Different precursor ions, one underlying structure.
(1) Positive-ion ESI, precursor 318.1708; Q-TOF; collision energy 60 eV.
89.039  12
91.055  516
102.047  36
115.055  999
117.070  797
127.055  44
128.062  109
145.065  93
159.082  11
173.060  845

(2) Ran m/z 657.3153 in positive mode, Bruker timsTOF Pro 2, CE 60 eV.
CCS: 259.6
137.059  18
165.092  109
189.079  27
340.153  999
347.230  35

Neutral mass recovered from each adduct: 317.1635 from 318.1708 as [M+H]+, 317.1630 from 657.3153 as [2M+Na]+.
- What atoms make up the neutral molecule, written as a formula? C18H23NO4
- Identify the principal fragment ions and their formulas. from the [M+H]+ precursor, 173.060 C11H9O2+, 145.065 C10H9O+, 128.062 C10H8+, 117.070 C9H9+, 115.055 C9H7+
- 2D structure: COCC1(O)CCN(C(=O)c2oc3c(C)cccc3c2C)CC1
